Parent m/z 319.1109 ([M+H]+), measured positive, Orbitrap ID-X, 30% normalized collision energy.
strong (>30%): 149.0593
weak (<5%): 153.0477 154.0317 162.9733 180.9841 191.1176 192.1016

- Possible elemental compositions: C16H18N2O3S (-0.6 ppm), C13H22ClF3OS (+1.3 ppm), C12H22F3O2PS (+1.9 ppm), C24H14O (-2.6 ppm), C13H16F2N2O5 (+2.8 ppm); 35 CHNOPSFCl formulas within 5 ppm
- Composition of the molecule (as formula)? C16H18N2O3S
- SMILES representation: COc1c(C)cccc1C(=O)NCCNC(=O)c1cccs1
